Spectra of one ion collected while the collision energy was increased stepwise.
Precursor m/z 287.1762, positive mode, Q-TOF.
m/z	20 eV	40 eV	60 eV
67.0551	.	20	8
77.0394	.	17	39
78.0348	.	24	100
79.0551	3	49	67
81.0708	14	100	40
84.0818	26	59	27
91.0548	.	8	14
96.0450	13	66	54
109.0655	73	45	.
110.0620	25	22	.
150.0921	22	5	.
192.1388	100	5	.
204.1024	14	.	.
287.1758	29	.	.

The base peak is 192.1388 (C12H18NO+) when the collision energy is low and 78.0348 (C5H4N+) when it is high.
ADDUCT	[M+H-H2O]+
FORMULA	C17H24N2O3
SMILES	n1ccccc1OC1CCN(C(=O)CC(C)(O)C2CC2)CC1
